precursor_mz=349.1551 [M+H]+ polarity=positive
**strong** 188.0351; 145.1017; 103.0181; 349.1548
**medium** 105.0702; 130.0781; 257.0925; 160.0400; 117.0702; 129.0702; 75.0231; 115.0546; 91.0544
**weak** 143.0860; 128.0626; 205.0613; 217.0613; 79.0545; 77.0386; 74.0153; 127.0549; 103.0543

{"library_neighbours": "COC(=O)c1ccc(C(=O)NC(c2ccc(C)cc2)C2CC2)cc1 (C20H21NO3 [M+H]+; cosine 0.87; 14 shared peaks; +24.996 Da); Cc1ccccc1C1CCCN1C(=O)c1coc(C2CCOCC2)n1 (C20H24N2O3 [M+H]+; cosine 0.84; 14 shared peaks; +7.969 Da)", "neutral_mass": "348.1474", "candidate_formulas": "C21H20N2O3 (+1.2 ppm), C13H24N4O5S (+3.1 ppm), C17H24F3O2P (+3.5 ppm), C12H26ClFN2O6 (+4.3 ppm); 69 CHNOPSFCl formulas within 10 ppm", "formula": "C21H20N2O3", "fragments": "257.0925 C14H13N2O3+, 188.0351 C10H6NO3+, 160.0400 C9H6NO2+, 145.1017 C11H13+, 130.0781 C10H10+, 117.0702 C9H9+, 105.0702 C8H9+, 103.0181 C7H3O+", "smiles": "Cc1ccc(C2CCCN2C(=O)c2ccc3c(c2)C(=O)N(C)C3=O)cc1", "instrument": "Bruker timsTOF Pro 2", "collision_energy": "stepped 20/40/60 eV", "ccs": "179.7"}
